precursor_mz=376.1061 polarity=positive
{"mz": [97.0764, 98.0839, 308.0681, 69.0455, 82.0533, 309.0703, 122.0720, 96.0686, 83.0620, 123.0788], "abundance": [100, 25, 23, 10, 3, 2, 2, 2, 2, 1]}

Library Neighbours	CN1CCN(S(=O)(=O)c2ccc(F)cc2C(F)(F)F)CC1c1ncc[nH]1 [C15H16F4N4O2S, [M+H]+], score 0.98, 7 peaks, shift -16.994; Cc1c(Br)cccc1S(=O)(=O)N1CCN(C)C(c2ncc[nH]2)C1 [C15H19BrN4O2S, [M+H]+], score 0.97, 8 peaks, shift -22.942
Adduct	[M+H]+
Candidate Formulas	C15H21NO8S (+0.1 ppm), C14H16F3N5O2S (+3.0 ppm), C19H19ClFN3S (+4.3 ppm), C12H27ClN3O2PS2 (+4.6 ppm), C19H13N5O4 (+5.5 ppm); 127 CHNOPSFCl formulas within 10 ppm
Formula	C14H16F3N5O2S
Groups	tertiary amine, sulfonamide, pyridine, piperazine, imidazole, trifluoromethyl
Smiles	CN1CCN(S(=O)(=O)c2ccc(C(F)(F)F)nc2)CC1c1ncc[nH]1
Instrument	Bruker timsTOF Pro 2
Collision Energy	40 eV
Ccs	179.7
